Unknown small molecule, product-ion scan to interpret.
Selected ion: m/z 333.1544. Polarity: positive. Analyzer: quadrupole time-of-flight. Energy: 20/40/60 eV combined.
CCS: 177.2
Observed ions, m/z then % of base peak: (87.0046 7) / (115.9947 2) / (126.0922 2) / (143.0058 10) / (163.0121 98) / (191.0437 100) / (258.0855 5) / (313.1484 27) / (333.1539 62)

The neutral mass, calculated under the [M+H]+ assumption, is 333.1544 - 1.0073 = 332.1471 Da.
Mass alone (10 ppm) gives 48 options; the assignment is C14H19F3N4O2, error +3.4 ppm, RDBE 6.
Main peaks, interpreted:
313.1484 C14H19F2N4O2+, loss of hydrogen fluoride (FH)
258.0855 C11H11F3N3O+, loss of C3H9NO
191.0437 C7H6F3N2O+, loss of C7H14N2O
163.0121 C5H2F3N2O+, loss of C9H18N2O
It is 4-[(4aS,7aR)-4-methyl-octahydropyrrolo[3,4-b][1,4]oxazine-6-carbonyl]-1-ethyl-3-(trifluoromethyl)-1H-pyrazole, C14H19F3N4O2; SMILES string CCn1cc(C(=O)N2CC3OCCN(C)C3C2)c(C(F)(F)F)n1.
